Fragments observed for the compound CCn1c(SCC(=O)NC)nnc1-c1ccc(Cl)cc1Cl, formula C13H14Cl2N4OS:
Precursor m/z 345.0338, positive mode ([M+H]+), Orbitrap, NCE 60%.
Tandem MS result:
INTENSE [> 30 %]: 171.9716, 172.9555, 198.9823, 257.9653 [C9H6Cl2N3S+]
MODERATE [5–30 %]: 136.0074, 170.9764, 213.9934 [C8H6Cl2N3+], 245.9654 [C8H6Cl2N3S+]
